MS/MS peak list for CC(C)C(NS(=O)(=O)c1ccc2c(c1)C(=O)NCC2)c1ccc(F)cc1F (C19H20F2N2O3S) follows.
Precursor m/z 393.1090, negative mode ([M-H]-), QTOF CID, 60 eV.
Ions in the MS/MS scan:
strong (>30%): 93.0152 146.0612 [C9H8NO-]
medium (5-30%): 113.0203 [C6H3F2-] 145.0534 [C9H7NO-] 210.0233 [C9H8NO3S-]
weak (<5%): 73.0090 162.0562 187.0505
